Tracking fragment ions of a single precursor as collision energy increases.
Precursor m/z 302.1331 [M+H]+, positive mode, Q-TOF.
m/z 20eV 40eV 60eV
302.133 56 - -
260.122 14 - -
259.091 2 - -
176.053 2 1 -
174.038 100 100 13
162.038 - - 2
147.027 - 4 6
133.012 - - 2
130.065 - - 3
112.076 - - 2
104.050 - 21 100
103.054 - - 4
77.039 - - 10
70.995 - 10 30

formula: C16H19N3OS
smiles: CC(=O)N1CCN(Cc2csc(-c3ccccc3)n2)CC1
